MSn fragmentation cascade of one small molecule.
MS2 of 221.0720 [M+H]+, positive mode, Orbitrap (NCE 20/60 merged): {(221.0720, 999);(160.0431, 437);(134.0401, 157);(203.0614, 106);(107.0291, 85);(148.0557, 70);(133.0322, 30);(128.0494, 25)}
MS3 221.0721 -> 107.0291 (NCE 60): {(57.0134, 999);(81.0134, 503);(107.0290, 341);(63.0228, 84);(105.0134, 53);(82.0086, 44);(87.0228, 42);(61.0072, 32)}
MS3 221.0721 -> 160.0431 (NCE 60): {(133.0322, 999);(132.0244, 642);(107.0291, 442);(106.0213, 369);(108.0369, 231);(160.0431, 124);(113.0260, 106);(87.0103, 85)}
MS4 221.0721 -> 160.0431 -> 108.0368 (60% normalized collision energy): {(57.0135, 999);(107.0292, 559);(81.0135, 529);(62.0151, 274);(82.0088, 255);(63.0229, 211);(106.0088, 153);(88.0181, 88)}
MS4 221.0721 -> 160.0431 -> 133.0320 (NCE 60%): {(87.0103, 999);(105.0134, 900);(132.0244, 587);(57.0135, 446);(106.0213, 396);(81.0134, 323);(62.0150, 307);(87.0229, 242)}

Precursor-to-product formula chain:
C11H10FN2O2+ -(C2H5O2)-> C9H5FN2+ -(C2N2)-> C7H5F+
C11H10FN2O2+ -(C2H5O2)-> C9H5FN2+ -(CHN)-> C8H4FN+
{"formula": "C11H9FN2O2", "smiles": "Cc1cc(C(=O)O)nn1-c1ccc(F)cc1"}
